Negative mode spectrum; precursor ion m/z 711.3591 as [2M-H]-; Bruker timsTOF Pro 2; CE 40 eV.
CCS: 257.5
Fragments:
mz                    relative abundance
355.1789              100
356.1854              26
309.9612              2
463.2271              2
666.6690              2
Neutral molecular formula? C19H24N4O3
